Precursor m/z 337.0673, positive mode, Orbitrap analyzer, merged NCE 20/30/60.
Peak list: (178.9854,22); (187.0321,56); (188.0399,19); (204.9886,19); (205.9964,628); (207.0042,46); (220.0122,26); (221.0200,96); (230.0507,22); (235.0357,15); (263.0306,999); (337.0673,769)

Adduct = [M+H]+
Formula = C15H16N2O3S2
Groups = ester; ketone; thioether; thiophene; pyrimidine
Smiles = CCOC(=O)C1CCc2sc3ncnc(SCC(C)=O)c3c21
